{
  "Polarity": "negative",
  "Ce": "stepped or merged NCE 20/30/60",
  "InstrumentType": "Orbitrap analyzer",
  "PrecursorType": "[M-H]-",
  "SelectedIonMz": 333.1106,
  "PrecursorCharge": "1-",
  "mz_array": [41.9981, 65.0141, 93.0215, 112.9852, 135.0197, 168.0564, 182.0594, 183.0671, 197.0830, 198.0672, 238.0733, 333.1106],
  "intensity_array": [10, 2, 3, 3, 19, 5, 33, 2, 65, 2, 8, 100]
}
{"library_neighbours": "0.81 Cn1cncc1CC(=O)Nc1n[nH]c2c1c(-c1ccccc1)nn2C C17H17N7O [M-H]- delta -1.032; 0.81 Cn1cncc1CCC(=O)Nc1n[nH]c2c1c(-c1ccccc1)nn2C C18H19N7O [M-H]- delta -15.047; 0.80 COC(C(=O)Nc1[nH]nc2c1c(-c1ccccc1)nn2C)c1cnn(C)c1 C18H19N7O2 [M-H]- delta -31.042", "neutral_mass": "334.1178", "candidate_formulas": "C17H14N6O2 (+0.2 ppm), C22H19FS (-3.8 ppm), C16H18F4O3 (-4.0 ppm); 40 CHNOPSFCl formulas within 5 ppm", "formula": "C17H14N6O2", "precursor_ion": "C17H13N6O2-", "fragments": "238.0733 C12H8N5O-; 197.0830 C11H9N4-; 182.0594 C10H6N4-; 168.0564 C10H6N3-; 135.0197 C6H3N2O2-; 41.9981 CNO-", "smiles": "Cn1nc(-c2ccccc2)c2c(NC(=O)c3cncc(O)c3)[nH]nc21"}
